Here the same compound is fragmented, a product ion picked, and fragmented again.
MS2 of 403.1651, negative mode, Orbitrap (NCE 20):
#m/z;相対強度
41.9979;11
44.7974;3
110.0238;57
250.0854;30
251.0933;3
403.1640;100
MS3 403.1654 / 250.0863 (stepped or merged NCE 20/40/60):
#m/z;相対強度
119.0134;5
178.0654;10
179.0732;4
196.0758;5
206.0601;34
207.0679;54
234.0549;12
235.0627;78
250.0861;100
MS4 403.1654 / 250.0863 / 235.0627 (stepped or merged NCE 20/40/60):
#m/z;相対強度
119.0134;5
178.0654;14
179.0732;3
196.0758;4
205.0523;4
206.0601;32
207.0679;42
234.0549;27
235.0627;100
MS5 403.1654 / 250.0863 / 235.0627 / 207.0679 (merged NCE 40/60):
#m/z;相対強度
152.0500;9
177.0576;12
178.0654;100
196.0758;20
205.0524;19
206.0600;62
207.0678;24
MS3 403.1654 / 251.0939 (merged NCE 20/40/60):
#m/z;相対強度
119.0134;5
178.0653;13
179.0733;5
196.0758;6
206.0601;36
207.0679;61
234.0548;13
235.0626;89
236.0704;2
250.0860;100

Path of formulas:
C24H23N2O4-, minus C8H11NO2 gives C16H12NO2-, minus CH3 gives C15H9NO2-, minus CO gives C14H9NO-
C24H23N2O4-, minus C8H10NO2 gives C16H13NO2-
- Adduct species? [M-H]-
- Chemical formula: C24H24N2O4
- Output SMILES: c1(C(=O)NCC(c2ccc(OCC)c(OC)c2)c2c[nH]c3ccccc23)ccco1
